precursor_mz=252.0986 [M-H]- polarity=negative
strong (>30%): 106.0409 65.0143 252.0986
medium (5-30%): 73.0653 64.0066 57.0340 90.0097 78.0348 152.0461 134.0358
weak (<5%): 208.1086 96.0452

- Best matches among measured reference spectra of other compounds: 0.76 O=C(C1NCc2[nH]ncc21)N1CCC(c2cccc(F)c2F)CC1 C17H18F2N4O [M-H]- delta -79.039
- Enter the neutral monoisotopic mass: 253.1063
- Proposed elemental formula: C11H15N3O4
- Which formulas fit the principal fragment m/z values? 106.0409 C5H4N3-, 73.0653 C4H9O-, 65.0143 C3HN2-
- What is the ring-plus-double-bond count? 6
- Elucidated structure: CC(C)(C)OC(=O)N1Cc2[nH]ncc2C1C(=O)O
- Best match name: (R)-5-(TERT-BUTOXYCARBONYL)-2,4,5,6-TETRAHYDROPYRROLO[3,4-C]PYRAZOLE-4-CARBOXYLIC ACID
- Instrument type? Orbitrap ID-X, MSn scans merged into one pseudo-MS2
- CE: NCE 20/30/40/60 merged
